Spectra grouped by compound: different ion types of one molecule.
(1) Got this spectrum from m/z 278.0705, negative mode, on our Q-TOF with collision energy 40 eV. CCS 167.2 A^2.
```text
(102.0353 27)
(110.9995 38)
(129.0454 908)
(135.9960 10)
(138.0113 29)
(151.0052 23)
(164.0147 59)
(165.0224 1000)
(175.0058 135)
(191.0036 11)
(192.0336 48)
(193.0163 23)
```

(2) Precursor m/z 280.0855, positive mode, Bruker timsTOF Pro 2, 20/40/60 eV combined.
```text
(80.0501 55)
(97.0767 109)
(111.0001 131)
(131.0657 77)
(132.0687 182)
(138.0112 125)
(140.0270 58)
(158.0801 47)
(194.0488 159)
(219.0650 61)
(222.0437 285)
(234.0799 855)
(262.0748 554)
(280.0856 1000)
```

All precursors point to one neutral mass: 279.0778 from 278.0705 as [M-H]-, 279.0782 from 280.0855 as [M+H]+.
Molecular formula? C13H14ClN3O2. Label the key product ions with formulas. from the [M+H]+ precursor, 262.0748 C13H13ClN3O+, 234.0799 C12H13ClN3+, 222.0437 C10H9ClN3O+, 194.0488 C9H9ClN3+, 111.0001 C6H4Cl+. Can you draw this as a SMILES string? CC(C)(O)C(=O)Nc1cnn(-c2ccc(Cl)cc2)c1.
